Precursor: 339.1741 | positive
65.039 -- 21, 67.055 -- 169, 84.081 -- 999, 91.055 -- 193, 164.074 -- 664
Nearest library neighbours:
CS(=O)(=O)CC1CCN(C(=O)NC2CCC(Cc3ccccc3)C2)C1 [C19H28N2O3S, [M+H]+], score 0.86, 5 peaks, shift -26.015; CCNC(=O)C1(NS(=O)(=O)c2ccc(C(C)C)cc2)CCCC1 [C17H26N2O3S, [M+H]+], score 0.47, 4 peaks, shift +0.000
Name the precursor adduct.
[M+H]+
What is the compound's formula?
C17H26N2O3S
Identify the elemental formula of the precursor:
C17H27N2O3S+
Assigned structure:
CC(NC(=O)NCC1(S(C)(=O)=O)CCC1)C(C)c1ccccc1
Instrument:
Bruker timsTOF Pro 2
Which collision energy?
40 eV
Collision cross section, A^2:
175.6
